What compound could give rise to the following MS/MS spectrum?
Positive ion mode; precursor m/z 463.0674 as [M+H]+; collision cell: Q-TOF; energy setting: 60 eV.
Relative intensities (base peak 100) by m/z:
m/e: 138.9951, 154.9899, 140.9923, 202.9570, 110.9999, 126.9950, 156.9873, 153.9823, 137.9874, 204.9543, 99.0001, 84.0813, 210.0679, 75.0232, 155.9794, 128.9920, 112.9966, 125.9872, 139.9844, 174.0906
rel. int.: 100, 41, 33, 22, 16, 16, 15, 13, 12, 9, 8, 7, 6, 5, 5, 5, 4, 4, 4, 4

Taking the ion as [M+H]+, the neutral mass is 463.0674 - 1.0073 = 462.0601 Da.
Of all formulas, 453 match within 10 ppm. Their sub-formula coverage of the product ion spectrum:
C13H17ClF2N4O10 0.0 ppm, 100%
C12H17F2N4O11P +0.4 ppm, 100%
C20H19ClN4O3S2 +3.1 ppm, 100%
Explained-intensity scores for C20H19ClN4O3S2 and C13H17ClF2N4O10 are indistinguishable; the molecular formula is C20H19ClN4O3S2 (+3.1 ppm, RDBE 13).
Peak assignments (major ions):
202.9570 C7H4ClO3S+, loss of C13H16N4S
138.9951 C7H4ClO+, loss of C13H16N4O2S2
110.9999 C6H4Cl+, loss of C14H16N4O3S2
84.0813 C5H10N+, loss of C15H10ClN3O3S2; tetrahydropyridinium (piperidine type)
75.0232 C6H3+, loss of C14H17ClN4O3S2
Which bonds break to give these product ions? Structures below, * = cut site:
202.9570 *C(=O)c1cc(S(*)(=O)=O)ccc1Cl
138.9951 *C(=O)c1cc(*)ccc1Cl
110.9999 *c1ccc(Cl)c(*)c1
84.0813 *N1CCCCC1
The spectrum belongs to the C20H19ClN4O3S2 compound c1sc(NC(=O)c2cc(S(=O)(=O)N3CCCCC3)ccc2Cl)nc1-c1ccccn1.
